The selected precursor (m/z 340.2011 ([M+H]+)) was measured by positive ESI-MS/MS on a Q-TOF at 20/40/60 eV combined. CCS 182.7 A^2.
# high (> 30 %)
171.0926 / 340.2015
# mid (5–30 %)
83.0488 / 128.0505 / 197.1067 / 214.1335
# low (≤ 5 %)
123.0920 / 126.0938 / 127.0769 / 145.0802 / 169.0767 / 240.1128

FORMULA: C20H25N3O2
SMILES: CC1CC(C(=O)N2CCN(c3ccc4ccccc4n3)CC2)C(C)O1
